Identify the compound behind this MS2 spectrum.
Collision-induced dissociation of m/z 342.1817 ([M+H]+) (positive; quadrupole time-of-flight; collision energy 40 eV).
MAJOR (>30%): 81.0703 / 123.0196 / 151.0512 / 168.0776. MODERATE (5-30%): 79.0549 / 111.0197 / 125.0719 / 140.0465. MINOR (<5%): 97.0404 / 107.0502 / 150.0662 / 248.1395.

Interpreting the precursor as [M+H]+ gives M = 342.1817 - 1.0073, i.e. 341.1744 Da.
10 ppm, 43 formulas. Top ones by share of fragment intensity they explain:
C19H23N3O3 +1.4 ppm, 98%
C16H24FN3O4 -1.9 ppm, 98%
C13H24N7O2P +4.4 ppm, 100%
C12H20FN9O2 +5.9 ppm, 100%
Result: C19H23N3O3 (+1.4 ppm, RDBE 10). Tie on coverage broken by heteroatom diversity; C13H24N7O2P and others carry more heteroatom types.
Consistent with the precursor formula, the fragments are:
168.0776 C7H10N3O2+, loss of C12H14O
151.0512 C7H7N2O2+, loss of C12H17NO
123.0196 C5H3N2O2+, loss of C14H21NO
111.0197 C4H3N2O2+, loss of C15H21NO
81.0703 C6H9+, loss of C13H15N3O3
Annotation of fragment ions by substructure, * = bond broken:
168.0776 *NC(=O)c1cnn2c1OCCC2
151.0512 *C(=O)c1cnn2c1OCCC2
81.0703 *C1CCC(*)CC1
It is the C19H23N3O3 compound drawn as O=C(NC1CCC(Oc2ccccc2)CC1)c1cnn2c1OCCC2.
